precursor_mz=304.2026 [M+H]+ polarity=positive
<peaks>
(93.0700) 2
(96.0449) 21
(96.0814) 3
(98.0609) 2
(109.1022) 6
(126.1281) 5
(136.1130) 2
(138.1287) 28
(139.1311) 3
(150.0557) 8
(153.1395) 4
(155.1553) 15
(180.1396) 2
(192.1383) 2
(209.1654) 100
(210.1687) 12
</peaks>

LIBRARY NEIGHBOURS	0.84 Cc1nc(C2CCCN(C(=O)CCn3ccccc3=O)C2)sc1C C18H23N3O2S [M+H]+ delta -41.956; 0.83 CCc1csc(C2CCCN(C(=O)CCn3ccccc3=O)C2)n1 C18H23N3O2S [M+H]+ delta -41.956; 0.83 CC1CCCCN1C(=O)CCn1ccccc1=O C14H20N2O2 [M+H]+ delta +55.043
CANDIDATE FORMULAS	C17H25N3O2 (+2.1 ppm), C10H22FN9O (+7.2 ppm), C12H23F2N7 (-9.8 ppm); 10 CHNOPSFCl formulas within 10 ppm
FORMULA	C17H25N3O2
FRAGMENTS	209.1654 C12H21N2O+, 155.1553 C9H19N2+, 150.0557 C8H8NO2+, 138.1287 C9H16N+, 96.0449 C5H6NO+
SMILES	CC1CC2(CCNCC2)CN1C(=O)CCn1ccccc1=O
INSTRUMENT	Bruker timsTOF Pro 2
COLLISION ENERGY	40 eV
CCS	173.6
